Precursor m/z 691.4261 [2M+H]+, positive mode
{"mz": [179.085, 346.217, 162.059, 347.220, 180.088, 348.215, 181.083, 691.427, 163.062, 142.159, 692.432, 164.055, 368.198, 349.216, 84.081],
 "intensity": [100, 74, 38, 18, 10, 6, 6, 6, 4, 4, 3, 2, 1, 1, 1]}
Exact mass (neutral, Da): 345.2086
Molecular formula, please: C16H31N3O3S
Give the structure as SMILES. O=S(C)(=O)N1CCCC(NC(=O)NCC2CCCCC2CC)C1
What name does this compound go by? 3-[(2-ethylcyclohexyl)methyl]-1-(1-methanesulfonylpiperidin-3-yl)urea
Instrument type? Bruker timsTOF Pro 2
Which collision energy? 20/40/60 eV combined
Collision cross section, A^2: 263.5
